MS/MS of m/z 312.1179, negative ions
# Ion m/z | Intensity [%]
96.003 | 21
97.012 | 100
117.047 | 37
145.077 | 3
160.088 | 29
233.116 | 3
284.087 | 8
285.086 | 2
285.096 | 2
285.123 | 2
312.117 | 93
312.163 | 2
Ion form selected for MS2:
[M-H]-
What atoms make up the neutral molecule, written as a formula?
C17H19N3OS
Formula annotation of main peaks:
160.088 C9H10N3-; 117.047 C7H5N2-; 97.012 C5H5S-
Inferred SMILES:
c12ccccc1n(CC)c(C(C)NC(=O)Cc1cccs1)n2
Instrument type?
Bruker timsTOF Pro 2
Collision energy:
20/40/60 eV combined
CCS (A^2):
175.0
